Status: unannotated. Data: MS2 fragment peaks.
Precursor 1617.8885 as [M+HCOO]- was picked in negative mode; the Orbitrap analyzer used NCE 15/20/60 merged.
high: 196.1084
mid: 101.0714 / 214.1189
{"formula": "C77H120N16O19", "smiles": "C(=O)(NC(C)(C)C(=O)NC(CO)Cc1ccccc1)C1CC(O)CN1C(=O)C(C)(CC)NC(=O)C(CCC(N)=O)NC(=O)C1CC(O)CN1C(=O)C(C)(C)NC(=O)C(C)(C)NC(=O)C(CC(C)C)NC(=O)CNC(=O)C(NC(=O)C(C)(C)NC(=O)C(C)(C)NC(=O)C(C)(C)NC(=O)C(Cc1ccccc1)NC(C)=O)C(C)C", "name": "Emerimicin IV"}
